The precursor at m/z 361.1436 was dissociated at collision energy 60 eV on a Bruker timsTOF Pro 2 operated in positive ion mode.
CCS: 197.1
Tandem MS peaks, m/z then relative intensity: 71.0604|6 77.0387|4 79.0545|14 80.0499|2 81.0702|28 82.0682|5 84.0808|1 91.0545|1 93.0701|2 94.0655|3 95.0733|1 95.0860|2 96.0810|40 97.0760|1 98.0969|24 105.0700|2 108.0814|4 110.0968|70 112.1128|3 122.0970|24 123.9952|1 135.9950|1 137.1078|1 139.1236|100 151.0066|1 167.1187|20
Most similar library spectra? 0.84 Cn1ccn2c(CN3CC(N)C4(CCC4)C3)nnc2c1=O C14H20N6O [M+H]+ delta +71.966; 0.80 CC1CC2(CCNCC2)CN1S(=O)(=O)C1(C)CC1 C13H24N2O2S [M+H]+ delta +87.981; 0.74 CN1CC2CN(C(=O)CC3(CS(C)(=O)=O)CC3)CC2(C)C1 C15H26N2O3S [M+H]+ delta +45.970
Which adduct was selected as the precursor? [M+H]+
Top-ranked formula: C18H21ClN4O2
Key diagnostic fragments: 77.0387 = phenyl
Ring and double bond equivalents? 10
Which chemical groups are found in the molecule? amide, lactam, tertiary amine, nitrile, benzene ring, piperazine, aryl chloride
Which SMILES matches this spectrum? N#Cc1ccc(NC(=O)CCN2CC(=O)NC3CCCCC32)cc1Cl
